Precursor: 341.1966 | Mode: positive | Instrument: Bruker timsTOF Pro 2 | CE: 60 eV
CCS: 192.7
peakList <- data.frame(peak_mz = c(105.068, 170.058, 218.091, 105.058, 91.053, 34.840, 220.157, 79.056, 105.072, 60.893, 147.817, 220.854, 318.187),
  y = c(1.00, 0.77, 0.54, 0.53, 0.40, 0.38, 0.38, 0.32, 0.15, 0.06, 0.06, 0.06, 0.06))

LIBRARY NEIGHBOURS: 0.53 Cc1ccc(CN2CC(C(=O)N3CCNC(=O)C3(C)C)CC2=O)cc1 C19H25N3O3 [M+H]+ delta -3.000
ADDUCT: [M+H]+
FORMULA: C19H24N4O2
PRECURSOR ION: C19H25N4O2+
GROUPS: amide, benzene ring, pyrazole
SMILES: CC(C)C(=O)N(C)Cc1ccc(C(=O)N2CCc3[nH]ncc3C2)cc1
NAME: N,2-dimethyl-N-[(4-{1H,4H,5H,6H,7H-pyrazolo[4,3-c]pyridine-5-carbonyl}phenyl)methyl]propanamide
